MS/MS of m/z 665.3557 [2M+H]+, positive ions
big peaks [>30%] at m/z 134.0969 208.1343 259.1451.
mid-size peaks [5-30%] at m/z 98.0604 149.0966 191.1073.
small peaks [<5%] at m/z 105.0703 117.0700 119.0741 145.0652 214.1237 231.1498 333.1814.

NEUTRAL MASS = 332.1736
FORMULA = C18H24N2O4
FRAGMENTS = 259.1451 C15H19N2O2+, 208.1343 C12H18NO2+, 191.1073 C12H15O2+, 134.0969 C9H12N+, 98.0604 C5H8NO+
SMILES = CCOC(=O)C(Cc1ccc(C)cc1)NC(=O)C1CCCC(=O)N1
INSTRUMENT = Bruker timsTOF Pro 2
COLLISION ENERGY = 60 eV
CCS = 247.8
